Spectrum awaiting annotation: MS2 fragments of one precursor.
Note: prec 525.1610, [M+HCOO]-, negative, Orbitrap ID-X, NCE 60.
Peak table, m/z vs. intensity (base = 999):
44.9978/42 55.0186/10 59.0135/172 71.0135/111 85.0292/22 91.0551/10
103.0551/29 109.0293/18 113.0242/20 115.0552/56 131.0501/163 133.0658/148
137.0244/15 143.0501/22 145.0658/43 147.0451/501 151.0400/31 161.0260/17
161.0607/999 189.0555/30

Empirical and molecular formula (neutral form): C23H28O11. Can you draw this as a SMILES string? COC(=O)C1=CC(O)C(O)C(OC2OC(COC(=O)C=Cc3ccccc3)C(O)C(O)C2O)C1.
